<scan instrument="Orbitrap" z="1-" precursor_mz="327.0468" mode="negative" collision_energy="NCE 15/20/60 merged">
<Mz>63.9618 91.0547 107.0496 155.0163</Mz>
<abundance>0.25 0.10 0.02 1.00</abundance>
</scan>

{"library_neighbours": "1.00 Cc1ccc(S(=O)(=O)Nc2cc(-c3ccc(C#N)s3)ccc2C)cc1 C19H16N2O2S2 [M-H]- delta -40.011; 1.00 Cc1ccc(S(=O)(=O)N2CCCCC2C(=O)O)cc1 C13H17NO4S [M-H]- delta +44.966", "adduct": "[M-H]-", "formula": "C13H16N2O4S2", "fragments": "91.0547 C7H7-, 63.9618 O2S-", "groups": "ester, methoxy, sulfonamide, thioether, benzene ring", "smiles": "COC(=O)C1CC(=NNS(=O)(=O)c2ccc(C)cc2)CS1"}
